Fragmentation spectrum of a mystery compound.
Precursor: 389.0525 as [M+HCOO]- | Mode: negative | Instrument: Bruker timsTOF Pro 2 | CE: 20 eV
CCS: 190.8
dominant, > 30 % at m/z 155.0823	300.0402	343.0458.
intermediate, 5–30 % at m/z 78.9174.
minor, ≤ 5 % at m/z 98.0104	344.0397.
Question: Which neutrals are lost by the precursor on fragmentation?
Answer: CH2O2 (formic acid from the adduct) to 343.0458
Question: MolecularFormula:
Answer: C14H18BrFN2O2
Question: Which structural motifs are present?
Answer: amide, benzene ring, aryl fluoride, aryl bromide
Question: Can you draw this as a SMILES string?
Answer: Cc1c(Br)cc(F)cc1C(=O)N(CC(N)=O)CC(C)C
